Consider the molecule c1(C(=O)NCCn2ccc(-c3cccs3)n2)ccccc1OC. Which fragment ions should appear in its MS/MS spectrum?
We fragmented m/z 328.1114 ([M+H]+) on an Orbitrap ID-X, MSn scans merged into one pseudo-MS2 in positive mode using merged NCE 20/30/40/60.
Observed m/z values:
**intense (30-100%)** 135.0439 178.0863
**moderate (5-30%)** 77.0385 92.0256 95.0491 107.0490 134.0599 163.0627
